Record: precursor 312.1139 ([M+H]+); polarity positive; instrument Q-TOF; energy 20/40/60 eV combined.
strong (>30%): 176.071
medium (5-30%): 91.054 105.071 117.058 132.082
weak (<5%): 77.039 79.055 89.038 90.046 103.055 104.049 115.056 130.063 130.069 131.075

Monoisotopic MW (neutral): 311.1070
Precursor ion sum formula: C17H15FN3O2+
MS2 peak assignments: 176.071 C10H10NO2+; 104.049 C7H6N+; 91.054 C7H7+; 77.039 C6H5+
Identify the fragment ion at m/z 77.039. C6H5+
For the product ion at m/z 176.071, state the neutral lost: C7H5FN2
Is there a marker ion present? 91.054 = benzyl/tropylium; 77.039 = phenyl
What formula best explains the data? C17H14FN3O2
Any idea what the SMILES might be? N#Cc1c(F)cccc1NCc1cccc(N2CCOC2=O)c1
